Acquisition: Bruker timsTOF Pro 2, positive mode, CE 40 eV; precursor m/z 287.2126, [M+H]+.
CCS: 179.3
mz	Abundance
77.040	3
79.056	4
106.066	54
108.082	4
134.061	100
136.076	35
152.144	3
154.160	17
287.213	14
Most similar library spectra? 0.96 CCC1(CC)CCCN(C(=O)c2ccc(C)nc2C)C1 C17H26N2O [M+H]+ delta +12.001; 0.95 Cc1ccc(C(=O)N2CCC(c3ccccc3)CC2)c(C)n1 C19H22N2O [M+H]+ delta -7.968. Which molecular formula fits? C18H26N2O. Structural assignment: C1CCCC1C1CCN(C(=O)c2ccc(C)nc2C)CC1.
